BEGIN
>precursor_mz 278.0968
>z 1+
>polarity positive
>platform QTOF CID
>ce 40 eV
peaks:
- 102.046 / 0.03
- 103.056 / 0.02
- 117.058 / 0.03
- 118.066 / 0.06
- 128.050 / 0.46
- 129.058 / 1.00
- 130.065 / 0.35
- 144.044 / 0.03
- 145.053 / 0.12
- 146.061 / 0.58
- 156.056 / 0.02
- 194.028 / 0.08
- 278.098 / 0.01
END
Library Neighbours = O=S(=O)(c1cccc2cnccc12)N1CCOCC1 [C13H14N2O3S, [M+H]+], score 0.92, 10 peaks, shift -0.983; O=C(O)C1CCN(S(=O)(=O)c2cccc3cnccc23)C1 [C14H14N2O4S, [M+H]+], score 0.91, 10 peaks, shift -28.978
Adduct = [M+H]+
Candidate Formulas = C21H11N (+1.4 ppm), C11H20NO3PS (-2.3 ppm), C13H15N3O2S (+3.7 ppm); 32 CHNOPSFCl formulas within 10 ppm
Formula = C13H15N3O2S
Precursor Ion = C13H16N3O2S+
Smiles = NC1CCN(S(=O)(=O)c2cccc3cnccc23)C1
